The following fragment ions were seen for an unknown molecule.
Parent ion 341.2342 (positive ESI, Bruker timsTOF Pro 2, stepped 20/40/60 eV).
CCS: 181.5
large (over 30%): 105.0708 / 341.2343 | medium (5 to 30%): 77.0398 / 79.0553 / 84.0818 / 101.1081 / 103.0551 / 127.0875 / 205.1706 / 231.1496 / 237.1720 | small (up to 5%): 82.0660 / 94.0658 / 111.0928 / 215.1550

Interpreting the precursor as [M+H]+ gives M = 341.2342 - 1.0073, i.e. 340.2269 Da.
Mass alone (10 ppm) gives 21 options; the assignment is C20H28N4O, error +1.8 ppm, RDBE 9.
Identify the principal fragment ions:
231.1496 C14H19N2O+, loss of C6H10N2
127.0875 C6H11N2O+, loss of C14H18N2
105.0708 C8H9+, loss of C12H20N4O
101.1081 C5H13N2+, loss of C15H16N2O
84.0818 C5H10N+, loss of C15H19N3O; tetrahydropyridinium (piperidine type)
Substructures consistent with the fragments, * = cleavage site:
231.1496 *C(=O)NC1CCN(C(C)c2ccccc2)CC1
127.0875 *C(=O)NC1CCN(*)CC1
105.0708 *C(C)c1ccccc1
101.1081 *NC1CCN(*)CC1
The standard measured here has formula C20H28N4O and structure CC(c1ccccc1)N1CCC(NC(=O)NCCn2cccc2)CC1.
